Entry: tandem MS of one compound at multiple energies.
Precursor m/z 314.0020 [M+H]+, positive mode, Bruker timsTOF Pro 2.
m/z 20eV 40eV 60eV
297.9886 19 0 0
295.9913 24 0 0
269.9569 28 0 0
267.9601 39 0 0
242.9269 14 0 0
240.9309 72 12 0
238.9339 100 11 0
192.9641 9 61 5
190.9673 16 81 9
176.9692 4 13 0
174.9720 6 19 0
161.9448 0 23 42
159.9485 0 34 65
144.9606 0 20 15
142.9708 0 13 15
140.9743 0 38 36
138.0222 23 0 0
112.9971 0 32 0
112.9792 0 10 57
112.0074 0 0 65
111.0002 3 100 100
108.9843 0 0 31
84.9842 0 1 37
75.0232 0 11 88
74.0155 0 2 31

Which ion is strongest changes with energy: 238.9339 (C7H5Cl2O3S+) at the low end, 111.0002 (C6H4Cl+) at the high end.
FRAGMENTS	295.9913 C10H12Cl2NO3S+; 267.9601 C8H8Cl2NO3S+; 238.9339 C7H5Cl2O3S+; 174.9720 C7H5Cl2O+; 144.9606 C6H3Cl2+; 138.0222 C3H8NO3S+; 111.0002 C6H4Cl+; 108.9843 C6H2Cl+
FORMULA	C10H13Cl2NO4S
SMILES	COc1c(S(=O)(=O)NCCCO)ccc(Cl)c1Cl
